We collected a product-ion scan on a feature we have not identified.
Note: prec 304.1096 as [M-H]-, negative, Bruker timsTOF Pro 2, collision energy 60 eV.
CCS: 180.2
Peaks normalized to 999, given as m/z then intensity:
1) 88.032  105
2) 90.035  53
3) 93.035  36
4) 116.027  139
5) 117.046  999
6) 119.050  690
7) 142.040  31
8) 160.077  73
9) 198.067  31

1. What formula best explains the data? C18H15N3O2
2. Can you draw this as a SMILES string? CC(NC(=O)c1n[nH]c2ccccc12)c1cc2ccccc2o1
